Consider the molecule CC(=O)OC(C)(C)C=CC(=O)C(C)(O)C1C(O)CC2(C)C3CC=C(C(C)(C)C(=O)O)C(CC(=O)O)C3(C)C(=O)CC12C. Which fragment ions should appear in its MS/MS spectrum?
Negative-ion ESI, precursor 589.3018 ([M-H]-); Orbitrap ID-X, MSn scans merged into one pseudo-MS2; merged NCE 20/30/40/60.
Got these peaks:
major [>30%]: m/z 135.0814 [C9H11O-]; 120.0580 [C8H8O-]
moderate [5-30%]: m/z 117.0710 [C9H9-]; 85.0658 [C5H9O-]; 59.0135 [C2H3O2-]
minor [<5%]: m/z 331.1899 [C20H27O4-]; 175.1126 [C12H15O-]; 137.0608 [C8H9O2-]; 136.0530 [C8H8O2-]; 109.0658 [C7H9O-]
